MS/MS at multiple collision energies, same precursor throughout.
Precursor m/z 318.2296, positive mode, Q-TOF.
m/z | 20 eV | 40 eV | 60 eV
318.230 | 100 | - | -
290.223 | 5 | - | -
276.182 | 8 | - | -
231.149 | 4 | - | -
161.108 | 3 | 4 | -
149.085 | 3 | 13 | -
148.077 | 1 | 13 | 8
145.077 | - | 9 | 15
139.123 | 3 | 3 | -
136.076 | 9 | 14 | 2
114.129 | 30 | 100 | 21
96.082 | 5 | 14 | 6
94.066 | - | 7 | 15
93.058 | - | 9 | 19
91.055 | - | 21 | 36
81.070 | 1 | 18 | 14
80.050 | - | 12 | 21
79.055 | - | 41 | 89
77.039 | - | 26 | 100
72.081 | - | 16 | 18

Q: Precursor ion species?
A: [M+H]+
Q: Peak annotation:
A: 149.085 C7H9N4+, 136.076 C8H10NO+, 114.129 C7H16N+, 96.082 C6H10N+, 94.066 C6H8N+, 93.058 C6H7N+, 81.070 C6H9+, 80.050 C5H6N+
Q: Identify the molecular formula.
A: C17H27N5O
Q: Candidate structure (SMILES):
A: C(c1cn(Cc2noc3c2CCCC3)nn1)N(C(C)C)C(C)C
